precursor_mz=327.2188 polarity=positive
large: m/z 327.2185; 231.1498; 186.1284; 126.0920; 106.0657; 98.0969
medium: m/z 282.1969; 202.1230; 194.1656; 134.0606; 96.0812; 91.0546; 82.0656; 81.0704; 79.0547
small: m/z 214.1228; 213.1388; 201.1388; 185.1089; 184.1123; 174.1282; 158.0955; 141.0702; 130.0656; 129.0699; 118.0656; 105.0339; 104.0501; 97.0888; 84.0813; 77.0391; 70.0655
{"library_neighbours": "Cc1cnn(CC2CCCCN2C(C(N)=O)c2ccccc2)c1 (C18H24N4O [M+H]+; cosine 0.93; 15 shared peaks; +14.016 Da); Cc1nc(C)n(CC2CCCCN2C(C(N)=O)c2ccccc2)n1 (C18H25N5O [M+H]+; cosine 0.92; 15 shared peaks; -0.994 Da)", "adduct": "[M+H]+", "formula": "C19H26N4O", "fragments": "231.1498 C14H19N2O+; 106.0657 C7H8N+; 98.0969 C6H12N+", "smiles": "Cc1cc(C)n(CC2CCCCN2C(C(N)=O)c2ccccc2)n1", "instrument": "Bruker timsTOF Pro 2", "collision_energy": "stepped 20/40/60 eV", "ccs": "174.2"}
